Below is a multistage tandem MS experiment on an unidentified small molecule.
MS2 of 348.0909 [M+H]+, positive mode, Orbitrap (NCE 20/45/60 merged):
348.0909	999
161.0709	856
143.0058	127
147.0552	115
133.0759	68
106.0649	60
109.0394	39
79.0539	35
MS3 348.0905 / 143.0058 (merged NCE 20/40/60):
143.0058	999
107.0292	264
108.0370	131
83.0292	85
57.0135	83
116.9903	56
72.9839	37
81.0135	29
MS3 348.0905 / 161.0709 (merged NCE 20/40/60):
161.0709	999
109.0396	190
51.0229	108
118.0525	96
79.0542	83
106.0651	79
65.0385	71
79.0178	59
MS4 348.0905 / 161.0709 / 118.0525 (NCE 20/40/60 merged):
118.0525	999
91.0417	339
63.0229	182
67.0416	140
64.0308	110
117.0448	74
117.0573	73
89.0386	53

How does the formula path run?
C17H16ClFN3O2+, minus C10H11N3O2 gives C7H5ClF+
C17H16ClFN3O2+, minus C8H7ClFNO gives C9H9N2O+, minus C2H3O gives C7H6N2+
Q: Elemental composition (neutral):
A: C17H15ClFN3O2
Q: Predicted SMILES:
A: n1(C)nccc1-c1ccc(CNC(=O)Cc2c(F)cccc2Cl)o1
